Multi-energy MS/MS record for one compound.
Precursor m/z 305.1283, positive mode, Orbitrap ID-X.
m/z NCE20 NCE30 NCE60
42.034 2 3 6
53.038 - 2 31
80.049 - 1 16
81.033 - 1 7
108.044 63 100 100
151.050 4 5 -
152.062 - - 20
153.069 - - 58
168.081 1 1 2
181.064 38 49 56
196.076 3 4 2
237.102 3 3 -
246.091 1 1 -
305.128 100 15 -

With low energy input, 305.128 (C19H17N2O2+) is the prominent product ion; with high energy input, 108.044 (C6H6NO+) is.
1. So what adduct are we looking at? [M+H]+
2. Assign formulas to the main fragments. 181.064 C13H9O+, 153.069 C12H9+, 152.062 C12H8+, 108.044 C6H6NO+, 80.049 C5H6N+
3. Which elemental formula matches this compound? C19H16N2O2
4. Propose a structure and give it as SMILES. CC(=NNC(=O)c1ccc(-c2ccccc2)cc1)c1ccco1
